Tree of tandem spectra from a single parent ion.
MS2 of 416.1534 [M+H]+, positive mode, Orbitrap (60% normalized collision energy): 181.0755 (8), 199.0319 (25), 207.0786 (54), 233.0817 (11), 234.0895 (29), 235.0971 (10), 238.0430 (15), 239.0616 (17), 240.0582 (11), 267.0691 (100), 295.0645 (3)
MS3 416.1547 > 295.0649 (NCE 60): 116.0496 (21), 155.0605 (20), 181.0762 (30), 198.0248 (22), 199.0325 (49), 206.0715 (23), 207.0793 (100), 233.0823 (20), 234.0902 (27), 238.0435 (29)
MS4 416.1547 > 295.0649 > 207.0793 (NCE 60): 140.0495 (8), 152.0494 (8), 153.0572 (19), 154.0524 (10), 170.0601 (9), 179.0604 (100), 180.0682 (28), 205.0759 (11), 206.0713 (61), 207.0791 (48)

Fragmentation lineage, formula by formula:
C23H22N5OS+ -(C8H11N)-> C15H11N4OS+
Which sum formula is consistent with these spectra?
C23H21N5OS
Annotation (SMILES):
Cc1ccc(NC(=O)CSc2ccc(-c3ccc(-n4cccn4)cc3)nn2)c(C)c1
